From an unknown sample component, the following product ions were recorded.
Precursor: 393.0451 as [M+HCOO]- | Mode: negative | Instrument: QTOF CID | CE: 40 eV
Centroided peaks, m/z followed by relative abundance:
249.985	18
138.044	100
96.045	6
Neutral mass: 348.0473. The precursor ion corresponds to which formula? C17H18BrN2O4-. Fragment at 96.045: C5H6NO-. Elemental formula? C16H17BrN2O2. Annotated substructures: amide, benzene ring, aryl bromide. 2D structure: Cc1cc(CC(=O)NC2(c3ccc(Br)cc3)CCC2)no1.
